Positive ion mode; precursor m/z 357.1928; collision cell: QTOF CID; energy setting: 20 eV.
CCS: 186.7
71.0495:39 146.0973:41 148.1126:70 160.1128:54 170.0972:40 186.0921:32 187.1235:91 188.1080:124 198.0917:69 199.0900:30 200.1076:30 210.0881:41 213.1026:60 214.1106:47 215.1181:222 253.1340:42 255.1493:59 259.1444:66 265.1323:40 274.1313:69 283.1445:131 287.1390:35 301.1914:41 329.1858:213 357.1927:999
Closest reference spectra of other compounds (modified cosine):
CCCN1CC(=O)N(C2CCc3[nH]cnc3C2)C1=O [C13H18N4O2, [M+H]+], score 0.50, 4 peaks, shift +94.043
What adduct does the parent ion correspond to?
[M+H]+
Possible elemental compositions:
C19H24N4O3 (+1.9 ppm), C12H29N4O6P (+8.6 ppm), C15H20N10O (+9.5 ppm); 50 CHNOPSFCl formulas within 10 ppm
Best-fit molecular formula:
C19H24N4O3
Main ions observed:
210.0881 C9H12N3O3+; 148.1126 C10H14N+; 146.0973 C10H12N+; 71.0495 C4H7O+
Report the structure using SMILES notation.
CCOC1COCC1n1cc(C(=O)N2c3ccccc3CC2(C)C)nn1
